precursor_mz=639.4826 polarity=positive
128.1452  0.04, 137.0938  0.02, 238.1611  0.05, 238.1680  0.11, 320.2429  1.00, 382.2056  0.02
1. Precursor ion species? [2M+H]+
2. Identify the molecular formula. C17H29N5O
3. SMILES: CCC1CCCN(C(=O)Nc2ncn(C3CCCCC3)n2)CC1
4. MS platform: Bruker timsTOF Pro 2
5. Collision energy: stepped 20/40/60 eV
6. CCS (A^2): 266.6
